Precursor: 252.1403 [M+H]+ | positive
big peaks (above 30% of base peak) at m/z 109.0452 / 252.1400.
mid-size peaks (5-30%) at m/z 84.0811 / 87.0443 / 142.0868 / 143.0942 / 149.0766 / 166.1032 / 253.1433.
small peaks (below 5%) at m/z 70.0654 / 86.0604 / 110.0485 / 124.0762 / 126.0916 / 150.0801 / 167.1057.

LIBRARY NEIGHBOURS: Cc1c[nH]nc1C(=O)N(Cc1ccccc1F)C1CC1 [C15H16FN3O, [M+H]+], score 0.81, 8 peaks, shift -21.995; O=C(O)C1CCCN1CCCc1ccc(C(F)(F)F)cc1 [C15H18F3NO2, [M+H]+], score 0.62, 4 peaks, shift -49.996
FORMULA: C14H18FNO2
SMILES: C(CCC(=O)O)N(Cc1cccc(F)c1)C1CC1
INSTRUMENT: Bruker timsTOF Pro 2
COLLISION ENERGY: 20 eV
CCS: 152.5
